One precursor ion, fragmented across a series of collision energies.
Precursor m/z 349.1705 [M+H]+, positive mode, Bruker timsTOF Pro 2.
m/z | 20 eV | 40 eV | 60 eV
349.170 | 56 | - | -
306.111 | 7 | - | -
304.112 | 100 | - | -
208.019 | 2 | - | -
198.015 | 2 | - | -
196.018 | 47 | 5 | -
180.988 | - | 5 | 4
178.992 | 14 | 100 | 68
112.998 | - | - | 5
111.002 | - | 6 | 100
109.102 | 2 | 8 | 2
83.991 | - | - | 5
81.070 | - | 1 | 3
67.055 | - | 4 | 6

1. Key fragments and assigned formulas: 304.112 C15H18N3O2S+; 178.992 C7H3N2O2S+
2. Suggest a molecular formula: C17H24N4O2S
3. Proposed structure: CN(C)C1(CNC(=O)c2cnc3sccn3c2=O)CCCCCC1
